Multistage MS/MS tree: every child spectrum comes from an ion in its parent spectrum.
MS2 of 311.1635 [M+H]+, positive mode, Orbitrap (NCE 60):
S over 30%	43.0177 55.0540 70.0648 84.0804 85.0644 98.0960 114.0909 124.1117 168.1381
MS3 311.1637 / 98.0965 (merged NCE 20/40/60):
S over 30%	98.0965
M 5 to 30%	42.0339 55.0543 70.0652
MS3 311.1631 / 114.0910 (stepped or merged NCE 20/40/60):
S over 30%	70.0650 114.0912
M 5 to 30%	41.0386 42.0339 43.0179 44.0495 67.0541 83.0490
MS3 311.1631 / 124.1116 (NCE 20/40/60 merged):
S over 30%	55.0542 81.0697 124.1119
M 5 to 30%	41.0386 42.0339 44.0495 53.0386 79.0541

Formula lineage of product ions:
C15H24ClN4O+, minus C9H12ClN3O gives C6H12N+
C15H24ClN4O+, minus C9H12ClN3 gives C6H12NO+
C15H24ClN4O+, minus C7H10ClN3O gives C8H14N+
Formula	C15H23ClN4O
Smiles	C1(N(C)c2ncc(Cl)cn2)CCN(CC2CCCO2)CC1
